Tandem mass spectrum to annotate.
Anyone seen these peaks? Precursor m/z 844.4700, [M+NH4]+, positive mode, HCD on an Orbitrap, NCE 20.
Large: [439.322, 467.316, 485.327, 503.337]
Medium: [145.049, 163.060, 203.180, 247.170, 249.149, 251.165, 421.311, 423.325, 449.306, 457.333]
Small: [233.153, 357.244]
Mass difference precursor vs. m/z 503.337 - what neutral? C12H23NO10. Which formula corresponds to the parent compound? C42H66O16. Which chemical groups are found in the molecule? carboxylic acid; ester; alcohol; glycoside. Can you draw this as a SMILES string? CC1(C)CCC2(C(=O)OC3OC(COC4OC(CO)C(O)C(O)C4O)C(O)C(O)C3O)CCC3(C)C(=CCC4C5(C)CCC(O)C(C)(C(=O)O)C5CCC43C)C2C1O.
